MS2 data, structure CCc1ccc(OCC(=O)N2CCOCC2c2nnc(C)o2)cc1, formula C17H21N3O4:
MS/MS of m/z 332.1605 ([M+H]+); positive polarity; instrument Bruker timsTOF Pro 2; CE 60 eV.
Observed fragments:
Tall, >30%: 77.039 [C6H5+] 79.055 [C6H7+] 103.055 [C8H7+] 105.070 [C8H9+]
Medium, 5-30%: 91.055 [C7H7+] 98.060 [C5H8NO+] 107.086 [C8H11+] 135.081 [C9H11O+]
